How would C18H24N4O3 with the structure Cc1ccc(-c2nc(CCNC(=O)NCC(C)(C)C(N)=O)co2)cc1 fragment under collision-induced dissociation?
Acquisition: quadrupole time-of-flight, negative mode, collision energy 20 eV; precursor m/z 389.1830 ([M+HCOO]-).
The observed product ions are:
343.1776[100], 115.0883[62]
